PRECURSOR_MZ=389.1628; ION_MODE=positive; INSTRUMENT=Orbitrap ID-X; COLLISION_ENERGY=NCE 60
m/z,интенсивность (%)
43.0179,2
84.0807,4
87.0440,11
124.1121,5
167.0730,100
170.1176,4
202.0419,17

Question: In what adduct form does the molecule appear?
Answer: [M+H]+
Question: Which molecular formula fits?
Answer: C21H25ClN2O3
Question: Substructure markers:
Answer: 84.0807 = tetrahydropyridinium (piperidine type)
Question: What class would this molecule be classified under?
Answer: Benzene and substituted derivatives / Benzylethers
Question: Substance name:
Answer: Bepotastine
Question: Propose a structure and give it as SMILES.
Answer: C1CC(OC(c2ccc(Cl)cc2)c2ccccn2)CCN1CCCC(=O)O
